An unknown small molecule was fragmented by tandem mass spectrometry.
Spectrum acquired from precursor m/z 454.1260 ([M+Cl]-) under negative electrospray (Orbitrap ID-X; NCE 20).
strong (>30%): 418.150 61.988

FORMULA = C20H20F3N5O2
GROUPS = amide; pyridine; piperidine; furan; pyrazole; trifluoromethyl
SMILES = [nH]1nc(C(=O)N2CCCC(N(C)c3ncccc3C(F)(F)F)C2)cc1-c1ccco1
